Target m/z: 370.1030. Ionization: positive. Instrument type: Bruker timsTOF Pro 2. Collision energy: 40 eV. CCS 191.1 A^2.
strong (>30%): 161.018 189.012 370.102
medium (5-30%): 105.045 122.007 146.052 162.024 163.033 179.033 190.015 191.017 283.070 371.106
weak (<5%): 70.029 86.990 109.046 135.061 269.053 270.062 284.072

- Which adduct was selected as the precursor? [M+H]+
- Peak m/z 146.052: C10H7F+
- Proposed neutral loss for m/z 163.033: C11H10FNO2
- What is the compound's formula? C19H16FN3O2S
- Degrees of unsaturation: 13
- 2D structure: O=C(c1cnc(-c2ccccn2)s1)N1CCOC(c2ccc(F)cc2)C1
